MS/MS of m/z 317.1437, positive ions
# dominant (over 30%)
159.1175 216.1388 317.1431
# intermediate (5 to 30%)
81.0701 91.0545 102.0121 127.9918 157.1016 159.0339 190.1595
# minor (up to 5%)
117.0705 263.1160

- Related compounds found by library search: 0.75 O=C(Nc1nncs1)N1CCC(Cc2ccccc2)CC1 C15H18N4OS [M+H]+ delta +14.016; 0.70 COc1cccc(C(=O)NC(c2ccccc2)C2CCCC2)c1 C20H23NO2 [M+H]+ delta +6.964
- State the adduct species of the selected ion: [M+H]+
- Provide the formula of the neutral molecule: C16H20N4OS
- What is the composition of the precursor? C16H21N4OS+
- Major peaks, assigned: 216.1388 C14H18NO+; 159.1175 C12H15+; 91.0545 C7H7+
- Resolved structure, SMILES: C1(c2ccccc2)CCC(N(C)C(=O)Nc2nncs2)CC1
- Assigned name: 1-methyl-1-(4-phenylcyclohexyl)-3-(1,3,4-thiadiazol-2-yl)urea
- Instrument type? Bruker timsTOF Pro 2
- CE: 20 eV
- Collision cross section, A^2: 183.7
